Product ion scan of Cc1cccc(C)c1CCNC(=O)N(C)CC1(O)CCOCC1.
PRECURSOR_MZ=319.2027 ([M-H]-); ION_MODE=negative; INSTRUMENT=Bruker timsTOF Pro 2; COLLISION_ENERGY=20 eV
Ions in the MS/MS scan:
86.062 | 140 (C4H8NO-); 119.087 | 72 (C9H11-); 126.092 | 184 (C7H12NO-); 144.103 | 999 (C7H14NO2-)
319.204 | 698 (C18H27N2O3-)
CCS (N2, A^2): 184.3
